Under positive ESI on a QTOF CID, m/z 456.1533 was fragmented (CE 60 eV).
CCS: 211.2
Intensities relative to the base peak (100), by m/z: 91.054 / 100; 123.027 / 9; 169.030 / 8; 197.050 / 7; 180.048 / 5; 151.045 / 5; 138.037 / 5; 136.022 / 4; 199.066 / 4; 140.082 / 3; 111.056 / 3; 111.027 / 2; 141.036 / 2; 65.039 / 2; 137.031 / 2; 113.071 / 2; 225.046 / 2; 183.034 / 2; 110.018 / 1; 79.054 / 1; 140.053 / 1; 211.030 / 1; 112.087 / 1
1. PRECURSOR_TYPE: [M+H]+
2. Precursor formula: C22H26N5O2S2+
3. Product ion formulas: 199.066 C7H11N4OS+; 197.050 C7H9N4OS+; 180.048 C9H10NOS+; 151.045 C8H9NS+; 138.037 C7H8NS+; 136.022 C7H6NS+; 123.027 C7H7S+; 91.054 C7H7+
4. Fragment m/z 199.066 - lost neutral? C15H15NOS
5. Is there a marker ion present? 91.054 = benzyl/tropylium
6. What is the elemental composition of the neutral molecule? C22H25N5O2S2
7. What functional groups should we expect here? amide, aniline nitrogen, thioether, benzene ring, morpholine, thiophene
8. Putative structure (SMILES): O=C(CSc1nnc(N2CCOCC2)n1Cc1ccccc1)N1CCc2sccc2C1
